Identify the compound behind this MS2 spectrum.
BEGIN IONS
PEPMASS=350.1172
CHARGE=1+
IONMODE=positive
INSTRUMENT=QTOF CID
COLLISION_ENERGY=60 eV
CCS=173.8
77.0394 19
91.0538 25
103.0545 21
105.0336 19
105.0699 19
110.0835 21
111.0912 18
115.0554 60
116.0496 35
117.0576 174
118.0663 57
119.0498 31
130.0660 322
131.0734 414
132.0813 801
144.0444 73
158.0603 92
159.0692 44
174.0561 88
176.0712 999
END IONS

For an [M+H]+ ion, the uncharged species has mass 350.1172 - 1.0073 = 349.1099 Da.
formula_candidates=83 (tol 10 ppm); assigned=C16H19N3O4S; error=+0.8 ppm; rdbe=9
Taking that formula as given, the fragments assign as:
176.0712 C10H10NO2+, loss of C6H10N2O2S
132.0813 C9H10N+, loss of C7H10N2O4S
131.0734 C9H9N+, loss of C7H11N2O4S
130.0660 C9H8N+, loss of C7H12N2O4S
117.0576 C8H7N+, loss of C8H13N2O4S
Substructure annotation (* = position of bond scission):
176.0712 *N1CCCc2c(C(=O)O)cccc21
132.0813 *c1cccc2c1CCCN2*
131.0734 *c1cccc2c1CCCN2*
130.0660 *c1cccc2c1CCCN2*
Identified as 1-[(1-ethyl-2-methyl-1H-imidazol-4-yl)sulfonyl]-1,2,3,4-tetrahydroquinoline-5-carboxylic acid (C16H19N3O4S); SMILES: CCn1cc(S(=O)(=O)N2CCCc3c(C(=O)O)cccc32)nc1C
Alternative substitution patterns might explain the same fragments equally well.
